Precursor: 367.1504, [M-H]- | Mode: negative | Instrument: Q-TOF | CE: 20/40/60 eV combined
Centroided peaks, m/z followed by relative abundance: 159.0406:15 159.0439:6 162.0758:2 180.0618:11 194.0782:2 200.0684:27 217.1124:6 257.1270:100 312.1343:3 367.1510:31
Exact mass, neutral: 368.1572
Report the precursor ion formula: C16H18F3N6O-
Which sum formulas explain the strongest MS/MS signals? 257.1270 C13H16F3N2-; 200.0684 C10H9F3N-; 180.0618 C10H8F2N-
Annotation, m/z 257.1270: C13H16F3N2-
Which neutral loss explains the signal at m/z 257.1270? C3H2N4O
Give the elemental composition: C16H19F3N6O
Degrees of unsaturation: 9
Which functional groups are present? amide; tertiary amine; benzene ring; piperazine; trifluoromethyl
Can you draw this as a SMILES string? Cc1cc(C(F)(F)F)ccc1CN1CCN(C(=O)Cn2cnnn2)CC1
